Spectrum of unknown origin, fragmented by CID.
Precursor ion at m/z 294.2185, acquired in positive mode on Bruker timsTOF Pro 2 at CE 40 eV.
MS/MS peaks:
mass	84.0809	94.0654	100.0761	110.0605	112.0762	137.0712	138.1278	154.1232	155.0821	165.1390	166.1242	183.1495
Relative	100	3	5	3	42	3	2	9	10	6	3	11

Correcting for [M+H]+, the parent compound comes out at 294.2185 - 1.0073 = 293.2112 Da.
10 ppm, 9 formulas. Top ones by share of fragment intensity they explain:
C9H27N9S +0.7 ppm, 64%
C16H27N3O2 +3.1 ppm, 100%
C9H24FN9O +8.3 ppm, 90%
The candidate C16H27N3O2 wins on explained fragment intensity; error +3.1 ppm, RDBE 5.
Taking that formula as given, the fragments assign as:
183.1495 C10H19N2O+, loss of C6H9NO
165.1390 C10H17N2+, loss of C6H11NO2
155.0821 C7H11N2O2+, loss of C9H17N
154.1232 C9H16NO+, loss of C7H12N2O
112.0762 C6H10NO+, loss of C10H18N2O
100.0761 C5H10NO+, loss of C11H18N2O
84.0809 C5H10N+, loss of C11H18N2O2; tetrahydropyridinium (piperidine type)
Assign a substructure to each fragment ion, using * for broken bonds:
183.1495 *N1CCCC(C(=O)NCC2CC2)C1
112.0762 *C(=O)NCC1CCC1
100.0761 *C(=O)NCC1CC1
84.0809 *NCC1CCC1
Everything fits N1-(cyclobutylmethyl)-N3-(cyclopropylmethyl)piperidine-1,3-dicarboxamide, C16H27N3O2, SMILES O=C(NCC1CC1)C1CCCN(C(=O)NCC2CCC2)C1.
The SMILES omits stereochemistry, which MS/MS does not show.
